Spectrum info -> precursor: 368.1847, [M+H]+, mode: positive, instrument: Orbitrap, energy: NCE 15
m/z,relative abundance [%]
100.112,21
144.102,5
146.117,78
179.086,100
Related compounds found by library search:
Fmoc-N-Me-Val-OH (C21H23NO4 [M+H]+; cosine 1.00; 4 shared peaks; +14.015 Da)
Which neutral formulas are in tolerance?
C15H22FN7O3 (+1.7 ppm), C20H27F2NOS (-2.0 ppm), C22H25NO4 (-2.5 ppm), C15H30FN3O2S2 (+2.9 ppm), C11H26F4N5O2P (+3.8 ppm); 28 CHNOPSFCl formulas within 5 ppm
What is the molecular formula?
C22H25NO4
Which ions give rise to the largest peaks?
179.086 C14H11+; 146.117 C7H16NO2+; 144.102 C7H14NO2+; 100.112 C6H14N+
Name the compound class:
Carboxylic acids and derivatives / Amino acids, peptides, and analogues
Functional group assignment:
carboxylic acid, carbamate, benzene ring
Please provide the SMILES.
CCC(C)C(C(=O)O)N(C)C(=O)OCC1c2ccccc2-c2ccccc21
Proper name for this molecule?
Fmoc-N-Me-Ile-OH
